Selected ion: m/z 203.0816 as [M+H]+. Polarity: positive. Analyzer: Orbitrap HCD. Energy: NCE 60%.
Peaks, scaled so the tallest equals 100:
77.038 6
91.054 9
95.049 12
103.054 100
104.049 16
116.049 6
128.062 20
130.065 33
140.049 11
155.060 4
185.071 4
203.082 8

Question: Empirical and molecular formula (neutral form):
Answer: C11H10N2O2
Question: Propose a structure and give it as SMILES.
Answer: Cc1c(-c2ccccc2)n[nH]c1C(=O)O
